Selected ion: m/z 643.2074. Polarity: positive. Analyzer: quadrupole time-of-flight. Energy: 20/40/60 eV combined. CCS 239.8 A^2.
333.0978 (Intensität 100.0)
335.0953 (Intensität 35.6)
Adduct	[2M+Na]+
Formula	C15H19ClN2O3
Rdbe	7
